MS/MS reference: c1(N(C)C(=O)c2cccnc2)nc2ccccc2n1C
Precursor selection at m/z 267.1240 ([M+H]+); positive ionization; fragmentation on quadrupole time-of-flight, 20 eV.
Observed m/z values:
strong (>30%): 119.0609 267.1244
medium (5-30%): 106.0292 236.0822
weak (<5%): 78.0342
